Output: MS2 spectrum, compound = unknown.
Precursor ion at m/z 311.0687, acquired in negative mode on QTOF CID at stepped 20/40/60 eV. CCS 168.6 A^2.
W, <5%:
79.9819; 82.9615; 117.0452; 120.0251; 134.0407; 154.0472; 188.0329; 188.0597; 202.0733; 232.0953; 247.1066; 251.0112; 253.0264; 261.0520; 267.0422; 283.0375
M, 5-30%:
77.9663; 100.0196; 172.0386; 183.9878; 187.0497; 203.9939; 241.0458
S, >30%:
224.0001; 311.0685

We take [M-H]-, so the intact neutral weighs 311.0687 + 1.0073 = 312.0760 Da.
Formula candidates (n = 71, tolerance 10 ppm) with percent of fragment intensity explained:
C13H13FN2O6 +0.7 ppm, 60%
C11H15F3N2O3S +1.4 ppm, 68%
C9H12N8O3S +2.1 ppm, 63%
Note: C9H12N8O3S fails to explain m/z 183.9878, but C11H15F3N2O3S accounts for it as C7H3FNO2S-.
C11H15F3N2O3S is favoured by the fragmentation data (+1.4 ppm; RDBE 4).
Here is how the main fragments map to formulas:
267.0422 C9H10F3N2O2S-, loss of C2H4O
241.0458 C10H10FN2O2S-, loss of CH4F2O
224.0001 C7H5F3NO2S-, loss of C4H9NO
203.9939 C7H4F2NO2S-, loss of C4H10FNO
183.9878 C7H3FNO2S-, loss of C4H11F2NO
172.0386 C8H5F3N-, loss of C3H9NO3S
77.9663 NO2S-, loss of C11H14F3NO
Compound: 4-[ethyl(2-hydroxyethyl)amino]-2-(trifluoromethyl)benzene-1-sulfonamide. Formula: C11H15F3N2O3S. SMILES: CCN(CCO)c1ccc(S(N)(=O)=O)c(C(F)(F)F)c1.
